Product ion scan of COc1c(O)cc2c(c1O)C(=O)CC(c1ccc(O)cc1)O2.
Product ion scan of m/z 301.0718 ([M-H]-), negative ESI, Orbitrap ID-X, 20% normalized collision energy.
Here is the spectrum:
- strong (> 30 %): 286.0473 301.0707
- medium (5–30 %): 165.9899 181.0133
- weak (≤ 5 %): 93.0340 119.0496 207.0290
